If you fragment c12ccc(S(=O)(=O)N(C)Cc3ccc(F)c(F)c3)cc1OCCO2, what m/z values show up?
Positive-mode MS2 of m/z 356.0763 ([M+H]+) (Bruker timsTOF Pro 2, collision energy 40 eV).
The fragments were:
mzs: [127.036, 135.045, 206.055, 262.080]
intensities: [100, 3, 2, 5]
Collision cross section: 175.3
